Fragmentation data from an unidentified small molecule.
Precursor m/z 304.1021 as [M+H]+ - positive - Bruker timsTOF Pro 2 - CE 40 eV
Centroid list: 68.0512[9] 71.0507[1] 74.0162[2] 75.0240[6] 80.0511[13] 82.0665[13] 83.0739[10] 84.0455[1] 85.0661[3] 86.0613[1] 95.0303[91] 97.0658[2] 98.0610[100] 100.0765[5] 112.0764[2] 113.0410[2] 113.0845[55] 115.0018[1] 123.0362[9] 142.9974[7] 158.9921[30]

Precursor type [M+H]+; M(neutral) = 304.1021 - 1.0073 = 303.0948 Da.
Accurate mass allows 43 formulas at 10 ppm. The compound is C13H18FNO4S (+2.5 ppm, 5 rings plus double bonds).
Can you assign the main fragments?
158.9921 C6H4FO2S+, loss of C7H15NO2
113.0845 C6H11NO+, loss of C7H8FO3S
98.0610 C5H8NO+, loss of C8H11FO3S
95.0303 C6H4F+, loss of C7H15NO4S
83.0739 C5H9N+, loss of C8H10FO4S
82.0665 C5H8N+, loss of C8H11FO4S
68.0512 C4H6N+, loss of C9H13FO4S
Matched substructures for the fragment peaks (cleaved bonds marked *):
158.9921 *S(=O)(=O)c1ccc(F)cc1
98.0610 *C1CC(OC)CN1*
95.0303 *c1ccc(F)cc1
It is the C13H18FNO4S compound drawn as COCC1CC(OC)CN1S(=O)(=O)c1ccc(F)cc1.
